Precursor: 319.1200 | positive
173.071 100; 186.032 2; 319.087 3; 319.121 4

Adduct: [M+H]+
Formula: C18H14N4O2
Smiles: O=c1c2ccccc2ncn1CCn1cnc2ccccc2c1=O
Instrument: Orbitrap ID-X
Collision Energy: NCE 20%
